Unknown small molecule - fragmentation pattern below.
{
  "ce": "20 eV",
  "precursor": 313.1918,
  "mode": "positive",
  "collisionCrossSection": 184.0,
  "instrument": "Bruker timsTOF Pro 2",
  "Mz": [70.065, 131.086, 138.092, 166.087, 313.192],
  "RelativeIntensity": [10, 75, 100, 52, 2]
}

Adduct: [M+H]+
Formula: C19H24N2O2
Smiles: O=C(NCc1ccc(C2CC2)cc1)C1CCCN1C(=O)C1CC1
